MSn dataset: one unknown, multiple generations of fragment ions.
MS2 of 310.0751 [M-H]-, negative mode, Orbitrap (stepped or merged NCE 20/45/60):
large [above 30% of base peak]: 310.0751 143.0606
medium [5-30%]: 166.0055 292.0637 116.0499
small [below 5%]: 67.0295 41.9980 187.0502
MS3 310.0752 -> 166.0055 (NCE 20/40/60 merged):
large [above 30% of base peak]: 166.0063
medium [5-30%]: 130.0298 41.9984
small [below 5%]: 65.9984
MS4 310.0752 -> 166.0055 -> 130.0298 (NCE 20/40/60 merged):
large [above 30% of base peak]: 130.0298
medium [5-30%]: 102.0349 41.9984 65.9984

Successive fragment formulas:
C17H13ClN3O- -(C9H8N2)-> C8H5ClNO- -(ClH)-> C8H4NO-
1. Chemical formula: C17H14ClN3O
2. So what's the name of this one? N-(3-chloro-2-methylphenyl)-4-(1H-pyrazol-1-yl)benzamide
3. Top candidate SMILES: Cc1c(Cl)cccc1NC(=O)c1ccc(-n2cccn2)cc1
